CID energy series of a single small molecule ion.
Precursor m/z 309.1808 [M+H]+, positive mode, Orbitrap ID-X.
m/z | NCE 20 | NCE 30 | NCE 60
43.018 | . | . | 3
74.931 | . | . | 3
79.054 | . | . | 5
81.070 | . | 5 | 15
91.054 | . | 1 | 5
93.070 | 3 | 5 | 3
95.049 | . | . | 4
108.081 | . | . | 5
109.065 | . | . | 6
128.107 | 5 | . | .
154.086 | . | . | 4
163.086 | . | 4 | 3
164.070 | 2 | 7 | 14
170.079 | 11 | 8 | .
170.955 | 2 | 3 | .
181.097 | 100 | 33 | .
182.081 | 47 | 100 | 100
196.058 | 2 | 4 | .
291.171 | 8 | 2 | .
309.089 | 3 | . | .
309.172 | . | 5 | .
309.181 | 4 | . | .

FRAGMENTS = 181.097 C9H13N2O2+; 164.070 C9H10NO2+; 81.070 C6H9+
FORMULA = C16H24N2O4
SMILES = CCc1[nH]c(=O)c(C(=O)NC2(CCO)CCOCC2)cc1C
